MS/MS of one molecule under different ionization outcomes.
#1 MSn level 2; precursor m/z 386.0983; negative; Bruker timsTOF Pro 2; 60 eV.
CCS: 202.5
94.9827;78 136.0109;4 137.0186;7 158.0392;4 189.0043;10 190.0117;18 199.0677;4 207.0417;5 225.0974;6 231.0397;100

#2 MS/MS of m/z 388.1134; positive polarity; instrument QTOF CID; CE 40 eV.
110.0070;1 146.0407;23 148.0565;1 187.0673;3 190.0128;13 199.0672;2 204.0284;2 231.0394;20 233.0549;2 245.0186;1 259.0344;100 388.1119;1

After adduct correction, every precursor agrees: 387.1056 from 386.0983 as [M-H]-; 387.1061 from 388.1134 as [M+H]+.
Question: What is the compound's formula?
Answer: C19H18FN3O3S
Question: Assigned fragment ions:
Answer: from the [M-H]- precursor, 231.0397 C12H8FN2S-
Question: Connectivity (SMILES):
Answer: Cc1nn(-c2ccc(F)cc2)c2sc(C(=O)N(C)C3CC(C(=O)O)C3)cc12
